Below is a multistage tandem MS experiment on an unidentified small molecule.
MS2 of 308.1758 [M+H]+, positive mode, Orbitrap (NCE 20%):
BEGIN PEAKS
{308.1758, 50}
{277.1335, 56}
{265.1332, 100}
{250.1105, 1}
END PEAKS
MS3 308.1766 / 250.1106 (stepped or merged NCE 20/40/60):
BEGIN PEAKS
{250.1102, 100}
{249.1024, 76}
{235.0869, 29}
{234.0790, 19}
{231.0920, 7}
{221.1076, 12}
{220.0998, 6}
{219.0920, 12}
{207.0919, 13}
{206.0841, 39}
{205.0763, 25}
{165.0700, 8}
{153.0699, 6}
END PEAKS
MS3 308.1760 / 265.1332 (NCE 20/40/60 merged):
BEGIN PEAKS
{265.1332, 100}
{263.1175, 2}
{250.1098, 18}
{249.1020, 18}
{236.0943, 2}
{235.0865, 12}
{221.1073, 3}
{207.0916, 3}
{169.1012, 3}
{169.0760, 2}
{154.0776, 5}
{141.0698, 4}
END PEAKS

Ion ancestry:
C19H22N3O+, minus C3H8N gives C16H14N2O+
C19H22N3O+, minus C2H5N gives C17H17N2O+
Q: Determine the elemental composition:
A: C19H21N3O
Q: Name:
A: Alcaftadine
Q: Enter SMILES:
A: CN1CCC(=C2c3ccccc3CCn3c(C=O)cnc32)CC1
